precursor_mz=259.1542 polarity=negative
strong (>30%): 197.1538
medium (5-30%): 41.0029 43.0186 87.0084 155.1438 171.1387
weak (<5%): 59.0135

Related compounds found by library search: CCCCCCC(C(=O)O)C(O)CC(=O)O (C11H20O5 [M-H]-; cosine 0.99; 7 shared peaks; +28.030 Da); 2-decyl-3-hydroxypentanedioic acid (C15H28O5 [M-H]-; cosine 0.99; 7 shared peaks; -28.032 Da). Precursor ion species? [M-H]-. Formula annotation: C13H24O5. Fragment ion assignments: 197.1538 C12H21O2-, 171.1387 C10H19O2-, 155.1438 C10H19O-. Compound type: Medium-chain hydroxy acids and derivatives. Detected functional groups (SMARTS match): carboxylic acid; alcohol; long alkyl chain. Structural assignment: CCCCCCCCC(C(=O)O)C(O)CC(=O)O. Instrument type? Orbitrap ID-X. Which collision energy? 30% (normalized).
